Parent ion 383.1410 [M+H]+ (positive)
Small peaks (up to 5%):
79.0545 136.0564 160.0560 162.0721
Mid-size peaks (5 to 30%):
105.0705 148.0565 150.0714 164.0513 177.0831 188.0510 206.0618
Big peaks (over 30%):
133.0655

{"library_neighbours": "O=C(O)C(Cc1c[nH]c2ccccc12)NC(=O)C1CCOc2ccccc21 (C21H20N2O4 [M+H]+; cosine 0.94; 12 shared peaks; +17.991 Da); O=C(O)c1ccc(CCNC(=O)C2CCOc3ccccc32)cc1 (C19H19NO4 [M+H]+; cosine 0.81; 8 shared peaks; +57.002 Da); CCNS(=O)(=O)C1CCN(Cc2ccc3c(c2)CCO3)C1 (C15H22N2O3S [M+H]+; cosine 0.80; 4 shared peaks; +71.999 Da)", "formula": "C21H19FN2O4", "rdbe": "13", "smiles": "O=C(O)C(Cc1c[nH]c2cc(F)ccc12)NC(=O)C1CCOc2ccccc21", "instrument": "Bruker timsTOF Pro 2", "collision_energy": "40 eV", "ccs": "182.9"}
